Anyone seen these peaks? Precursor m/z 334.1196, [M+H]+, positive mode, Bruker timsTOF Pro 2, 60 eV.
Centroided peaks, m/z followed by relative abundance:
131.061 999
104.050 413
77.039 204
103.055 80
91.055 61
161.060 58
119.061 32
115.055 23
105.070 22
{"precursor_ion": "C19H16N3O3+", "fragments": "161.060 C10H9O2+, 131.061 C8H7N2+, 119.061 C7H7N2+, 103.055 C8H7+, 77.039 C6H5+", "diagnostic_ions": "77.039 = phenyl", "formula": "C19H15N3O3", "rdbe": "14", "smiles": "Cc1ccc2oc(C(=O)NCc3nc4ccccc4[nH]3)cc(=O)c2c1", "name": "N-[(1H-1,3-benzodiazol-2-yl)methyl]-6-methyl-4-oxo-4H-chromene-2-carboxamide"}
